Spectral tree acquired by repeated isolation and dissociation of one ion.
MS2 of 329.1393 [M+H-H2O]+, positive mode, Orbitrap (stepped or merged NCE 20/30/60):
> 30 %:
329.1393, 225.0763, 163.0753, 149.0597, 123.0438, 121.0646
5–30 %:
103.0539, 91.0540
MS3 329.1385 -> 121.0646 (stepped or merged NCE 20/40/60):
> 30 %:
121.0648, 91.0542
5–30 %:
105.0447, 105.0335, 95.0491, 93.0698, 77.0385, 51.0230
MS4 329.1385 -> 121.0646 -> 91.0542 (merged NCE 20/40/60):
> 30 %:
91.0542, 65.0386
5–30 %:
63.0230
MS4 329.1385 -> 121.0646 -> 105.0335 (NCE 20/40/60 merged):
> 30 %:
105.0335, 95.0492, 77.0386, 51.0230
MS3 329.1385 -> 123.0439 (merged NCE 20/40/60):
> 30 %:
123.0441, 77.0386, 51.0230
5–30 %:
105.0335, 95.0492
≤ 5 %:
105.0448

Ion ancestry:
C19H21O5+ -(C11H12O4)-> C8H9O+ -(CH2O)-> C7H7+
C19H21O5+ -(C11H12O4)-> C8H9O+ -(CH4)-> C7H5O+
C19H21O5+ -(C12H14O3)-> C7H7O2+
Q: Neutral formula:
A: C19H22O6
Q: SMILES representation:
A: O=C(CCc1ccc(O)c(O)c1)CCC(O)Cc1ccc(O)c(O)c1
